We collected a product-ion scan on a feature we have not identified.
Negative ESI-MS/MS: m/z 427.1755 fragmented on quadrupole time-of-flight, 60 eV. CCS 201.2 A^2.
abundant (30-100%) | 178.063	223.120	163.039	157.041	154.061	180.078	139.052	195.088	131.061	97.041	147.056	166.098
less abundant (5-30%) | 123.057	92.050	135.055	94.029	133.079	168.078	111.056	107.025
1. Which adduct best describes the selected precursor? [M+HCOO]-
2. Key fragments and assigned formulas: 223.120 C10H15N4O2-, 180.078 C8H10N3O2-, 178.063 C8H8N3O2-, 157.041 C9H5N2O-, 139.052 C6H7N2O2-, 123.057 C6H7N2O-, 97.041 C4H5N2O-, 92.050 C6H6N-
3. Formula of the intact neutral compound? C19H22N6O3
4. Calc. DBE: 12
5. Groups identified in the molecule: amide; aniline nitrogen; pyridine; pyrrolidine; pyrazole; pyrimidine
6. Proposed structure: Cn1c(N2CCC(NC(=O)Cc3cnn4ccccc34)C2)cc(=O)n(C)c1=O
